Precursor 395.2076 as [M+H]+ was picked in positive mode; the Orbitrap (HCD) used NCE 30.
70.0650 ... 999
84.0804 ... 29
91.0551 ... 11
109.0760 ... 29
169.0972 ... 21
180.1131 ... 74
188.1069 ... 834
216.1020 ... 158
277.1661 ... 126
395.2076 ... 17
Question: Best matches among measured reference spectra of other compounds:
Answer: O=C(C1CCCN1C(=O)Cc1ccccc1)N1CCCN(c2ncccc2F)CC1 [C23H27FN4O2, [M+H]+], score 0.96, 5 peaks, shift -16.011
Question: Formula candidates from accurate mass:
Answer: C22H26N4O3 (-0.4 ppm), C16H31ClF4N2O2 (-1.8 ppm), C16H32Cl2N6O (-2.9 ppm); 35 CHNOPSFCl formulas within 5 ppm
Question: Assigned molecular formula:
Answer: C22H26N4O3
Question: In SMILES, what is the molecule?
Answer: O=C(CCNC(=O)C1CCCN1C(=O)Cc1ccccc1)NCc1cccnc1
